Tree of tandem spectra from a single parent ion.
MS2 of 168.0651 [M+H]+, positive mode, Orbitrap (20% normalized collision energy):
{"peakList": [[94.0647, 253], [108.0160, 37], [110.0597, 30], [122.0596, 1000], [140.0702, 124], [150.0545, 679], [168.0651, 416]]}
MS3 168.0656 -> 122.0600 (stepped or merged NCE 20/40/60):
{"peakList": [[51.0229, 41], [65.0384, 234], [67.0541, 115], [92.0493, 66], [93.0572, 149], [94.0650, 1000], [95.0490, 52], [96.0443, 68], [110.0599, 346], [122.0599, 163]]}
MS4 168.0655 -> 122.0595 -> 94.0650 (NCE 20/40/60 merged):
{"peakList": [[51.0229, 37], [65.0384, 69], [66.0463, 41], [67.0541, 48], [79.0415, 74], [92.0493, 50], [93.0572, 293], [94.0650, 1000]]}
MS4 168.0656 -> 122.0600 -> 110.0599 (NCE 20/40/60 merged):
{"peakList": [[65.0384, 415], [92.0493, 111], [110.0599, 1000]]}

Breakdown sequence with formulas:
C8H10NO3+ -(CH2O2)-> C7H8NO+ -(CO)-> C6H8N+
C8H10NO3+ -(CH2O2)-> C7H8NO+ -(C)-> C6H8NO+
Q: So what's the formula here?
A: C8H9NO3
Q: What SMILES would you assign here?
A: Cc1ccn(CC(=O)O)c(=O)c1
